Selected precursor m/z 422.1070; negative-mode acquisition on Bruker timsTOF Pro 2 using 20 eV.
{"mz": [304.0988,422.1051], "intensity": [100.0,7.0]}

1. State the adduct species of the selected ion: [M-H]-
2. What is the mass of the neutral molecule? 423.1140
3. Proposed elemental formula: C23H21NO5S
4. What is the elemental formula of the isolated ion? C23H20NO5S-
5. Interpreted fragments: 304.0988 C19H14NO3-
6. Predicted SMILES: CCc1ccc(C2c3c(oc4ccccc4c3=O)C(=O)N2C2CCS(=O)(=O)C2)cc1
